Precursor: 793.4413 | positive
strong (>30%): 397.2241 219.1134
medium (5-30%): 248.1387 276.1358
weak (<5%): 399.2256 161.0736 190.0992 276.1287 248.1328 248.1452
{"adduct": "[2M+H]+", "formula": "C22H28N4O3", "smiles": "CCc1ccccc1NC(=O)CNC(=O)c1ccc(N2CC(C)OC(C)C2)nc1", "instrument": "Bruker timsTOF Pro 2", "collision_energy": "20/40/60 eV combined", "ccs": "289.5"}
